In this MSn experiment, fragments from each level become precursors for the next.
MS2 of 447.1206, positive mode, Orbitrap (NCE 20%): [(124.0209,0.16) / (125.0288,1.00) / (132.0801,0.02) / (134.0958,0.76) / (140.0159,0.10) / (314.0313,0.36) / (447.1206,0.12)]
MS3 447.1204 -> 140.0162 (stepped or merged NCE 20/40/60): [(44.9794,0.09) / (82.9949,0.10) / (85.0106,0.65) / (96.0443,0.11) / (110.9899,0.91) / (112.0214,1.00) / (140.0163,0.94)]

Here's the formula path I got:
C22H24FN2O3S2+ -(C16H18FNO2S)-> C6H6NOS+
Adduct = [M+H]+
Formula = C22H23FN2O3S2
Smiles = COc1ccc(F)cc1S(=O)(=O)NCC(c1cccs1)N1CCc2ccccc2C1
